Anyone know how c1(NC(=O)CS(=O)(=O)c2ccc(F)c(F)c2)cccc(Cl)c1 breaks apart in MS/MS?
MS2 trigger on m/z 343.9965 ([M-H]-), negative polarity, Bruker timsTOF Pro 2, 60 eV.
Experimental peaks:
FAINT, 0-5%: [127.037	109.010	126.012 [C6H5ClN-]	175.976]
MODERATE, 5-30%: [63.963 [O2S-]	153.016	89.004	107.030	216.976	113.004 [C8HO-]]
INTENSE, 30-100%: [129.016	78.986 [CH3O2S-]]
